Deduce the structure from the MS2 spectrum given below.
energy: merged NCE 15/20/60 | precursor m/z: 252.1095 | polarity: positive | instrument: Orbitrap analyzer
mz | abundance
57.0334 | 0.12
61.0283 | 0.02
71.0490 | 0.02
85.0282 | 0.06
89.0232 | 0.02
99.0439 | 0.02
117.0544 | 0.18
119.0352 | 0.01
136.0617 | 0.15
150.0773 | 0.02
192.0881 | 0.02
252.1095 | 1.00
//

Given [M+H]+, one obtains M = 252.1095 - 1.0073 = 251.1022 Da.
Neutral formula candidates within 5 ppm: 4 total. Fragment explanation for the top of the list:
C10H13N5O3 +1.5 ppm, 100%
C8H15F2N5S +2.4 ppm, 0%
C7H14FN5O4 -3.0 ppm, 68%
C10H21NO2S2 +3.4 ppm, 41%
Given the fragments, C10H13N5O3 is the most plausible formula (+1.5 ppm; RDBE 7).
Fragment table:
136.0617 C5H6N5+, loss of C5H8O3; protonated adenine
117.0544 C5H9O3+, loss of C5H5N5
85.0282 C4H5O2+, loss of C6H9N5O
57.0334 C3H5O+, loss of C7H9N5O2
The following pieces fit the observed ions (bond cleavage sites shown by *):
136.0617 *n1cnc2c(N)ncnc21
117.0544 *CCC(O)C(=O)OC
57.0334 *CCC(*)O
Final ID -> c1nc2c(N)ncnc2n1CCC(O)C(=O)OC | C10H13N5O3
State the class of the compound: Organoheterocyclic compounds > Imidazopyrimidines > Purines and purine derivatives
